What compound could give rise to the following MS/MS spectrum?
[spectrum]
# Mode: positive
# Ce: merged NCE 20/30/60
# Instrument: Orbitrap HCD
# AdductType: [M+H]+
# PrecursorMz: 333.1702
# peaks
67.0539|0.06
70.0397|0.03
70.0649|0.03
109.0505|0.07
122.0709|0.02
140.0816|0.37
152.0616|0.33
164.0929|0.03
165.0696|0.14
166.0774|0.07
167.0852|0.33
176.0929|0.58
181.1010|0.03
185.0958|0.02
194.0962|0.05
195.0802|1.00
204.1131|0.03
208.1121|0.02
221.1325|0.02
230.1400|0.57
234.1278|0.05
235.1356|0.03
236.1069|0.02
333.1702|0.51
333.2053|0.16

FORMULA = C20H20N4O
SMILES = Cc1ccc(-c2ccc(C(=O)N3CC(Cn4ccnn4)C3)cc2)cc1
